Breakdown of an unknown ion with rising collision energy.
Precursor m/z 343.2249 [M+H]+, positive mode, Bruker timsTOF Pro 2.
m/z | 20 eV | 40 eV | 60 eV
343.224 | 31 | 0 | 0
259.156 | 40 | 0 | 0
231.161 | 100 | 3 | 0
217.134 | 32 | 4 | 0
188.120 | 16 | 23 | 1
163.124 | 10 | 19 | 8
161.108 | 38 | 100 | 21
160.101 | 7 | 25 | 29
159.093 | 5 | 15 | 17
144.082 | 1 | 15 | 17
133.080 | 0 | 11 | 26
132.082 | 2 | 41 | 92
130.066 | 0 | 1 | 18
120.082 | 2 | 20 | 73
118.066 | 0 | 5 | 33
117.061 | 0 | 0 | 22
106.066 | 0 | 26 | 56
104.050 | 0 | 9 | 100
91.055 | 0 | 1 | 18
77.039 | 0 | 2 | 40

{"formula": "C18H26N6O", "smiles": "C(C)(C)(C)c1nnnn1C(C)C(=O)N1CCN(c2ccccc2)CC1"}
